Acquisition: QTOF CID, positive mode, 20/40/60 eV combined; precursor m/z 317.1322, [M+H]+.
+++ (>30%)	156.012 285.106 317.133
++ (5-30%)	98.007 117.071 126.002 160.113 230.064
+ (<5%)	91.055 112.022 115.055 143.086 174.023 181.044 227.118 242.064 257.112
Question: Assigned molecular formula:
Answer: C17H20N2O2S
Question: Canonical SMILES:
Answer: COCc1nc(C(=O)N2CCC(c3ccccc3)CC2)cs1
